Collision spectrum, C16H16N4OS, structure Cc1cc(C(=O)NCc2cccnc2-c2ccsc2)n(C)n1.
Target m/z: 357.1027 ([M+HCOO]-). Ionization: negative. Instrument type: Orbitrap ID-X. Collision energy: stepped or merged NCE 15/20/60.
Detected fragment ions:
pico 311.0972 intens. 100; pico 54.0343 intens. 18; pico 44.9977 intens. 14; pico 41.9980 intens. 8; pico 160.0219 intens. 6; pico 215.0283 intens. 5; pico 187.0326 intens. 5; pico 95.0609 intens. 5
